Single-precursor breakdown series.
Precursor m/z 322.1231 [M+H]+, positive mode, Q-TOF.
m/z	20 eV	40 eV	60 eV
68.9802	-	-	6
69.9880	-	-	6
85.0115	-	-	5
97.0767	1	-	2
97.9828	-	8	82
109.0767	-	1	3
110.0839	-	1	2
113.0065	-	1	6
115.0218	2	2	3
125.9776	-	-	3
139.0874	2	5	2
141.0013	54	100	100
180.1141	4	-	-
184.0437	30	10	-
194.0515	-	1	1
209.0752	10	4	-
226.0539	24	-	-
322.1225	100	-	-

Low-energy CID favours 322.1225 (C15H20N3O3S+), whereas high-energy CID favours 141.0013 (C6H5O2S+).
{"fragments": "226.0539 C10H12NO3S+, 184.0437 C8H10NO2S+, 141.0013 C6H5O2S+", "formula": "C15H19N3O3S", "smiles": "COc1csc(C(=O)N2CCOCC2c2c(C)n[nH]c2C)c1"}
